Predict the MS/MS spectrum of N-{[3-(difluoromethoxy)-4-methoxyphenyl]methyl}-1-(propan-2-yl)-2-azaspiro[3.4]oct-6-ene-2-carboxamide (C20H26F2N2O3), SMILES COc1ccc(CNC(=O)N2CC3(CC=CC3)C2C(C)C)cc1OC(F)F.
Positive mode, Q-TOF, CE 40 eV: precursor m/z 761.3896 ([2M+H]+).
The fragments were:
m/e,Relative intensity,label
152.144,33,C10H18N+
178.123,101,C11H16NO+
187.057,84,C9H9F2O2+
207.150,24,
361.192,36,C20H26FN2O3+
381.199,999,C20H27F2N2O3+
CCS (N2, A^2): 267.0
